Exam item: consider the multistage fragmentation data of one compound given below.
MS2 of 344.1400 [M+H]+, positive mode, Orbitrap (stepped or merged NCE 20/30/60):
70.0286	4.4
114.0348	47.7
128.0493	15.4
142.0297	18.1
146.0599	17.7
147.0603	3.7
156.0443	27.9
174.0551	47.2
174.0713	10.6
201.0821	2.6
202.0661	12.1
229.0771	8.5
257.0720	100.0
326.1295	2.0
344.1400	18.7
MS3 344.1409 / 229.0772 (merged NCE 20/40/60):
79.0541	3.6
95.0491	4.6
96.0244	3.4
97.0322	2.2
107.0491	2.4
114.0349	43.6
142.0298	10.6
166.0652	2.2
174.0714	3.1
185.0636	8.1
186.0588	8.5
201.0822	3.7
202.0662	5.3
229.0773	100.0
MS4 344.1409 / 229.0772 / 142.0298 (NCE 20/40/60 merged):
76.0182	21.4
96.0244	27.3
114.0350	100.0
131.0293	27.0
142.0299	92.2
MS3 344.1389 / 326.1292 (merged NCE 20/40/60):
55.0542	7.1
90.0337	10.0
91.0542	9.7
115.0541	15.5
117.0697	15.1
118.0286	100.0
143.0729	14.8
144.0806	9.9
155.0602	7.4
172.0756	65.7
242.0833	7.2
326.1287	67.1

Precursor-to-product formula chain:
C18H19FN3O3+, minus C5H9NO2 gives C13H10FN2O+, minus C4H6FN gives C9H4NO+
C18H19FN3O3+, minus H2O gives C18H17FN3O2+
1. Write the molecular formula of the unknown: C18H18FN3O3
2. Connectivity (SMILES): Cc1ccc(NC(=O)c2ccc(F)cn2)cc1C(=O)N1CCOCC1
